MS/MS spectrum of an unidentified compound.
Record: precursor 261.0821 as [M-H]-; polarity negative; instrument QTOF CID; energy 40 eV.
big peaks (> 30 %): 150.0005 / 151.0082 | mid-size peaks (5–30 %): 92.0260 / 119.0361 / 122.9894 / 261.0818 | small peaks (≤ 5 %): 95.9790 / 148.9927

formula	C12H14N4OS
smiles	c1ncc2[nH]c(SCC3CC4CCC3O4)nc2n1
